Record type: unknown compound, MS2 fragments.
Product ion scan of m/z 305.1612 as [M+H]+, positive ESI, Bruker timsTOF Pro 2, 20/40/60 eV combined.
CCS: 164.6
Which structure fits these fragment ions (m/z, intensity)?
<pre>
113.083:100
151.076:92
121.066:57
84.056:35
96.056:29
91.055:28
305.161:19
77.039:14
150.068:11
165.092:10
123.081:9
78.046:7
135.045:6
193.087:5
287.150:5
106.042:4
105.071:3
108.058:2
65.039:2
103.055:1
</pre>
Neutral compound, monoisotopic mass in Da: 304.1535. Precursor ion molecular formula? C15H21N4O3+. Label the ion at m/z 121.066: C8H9O+. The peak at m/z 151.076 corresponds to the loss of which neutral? C6H10N4O. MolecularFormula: C15H20N4O3. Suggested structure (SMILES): COc1ccc(OC)c(CCC(=O)NCc2ncnn2C)c1. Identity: 3-(2,5-dimethoxyphenyl)-N-[(1-methyl-1H-1,2,4-triazol-5-yl)methyl]propanamide.
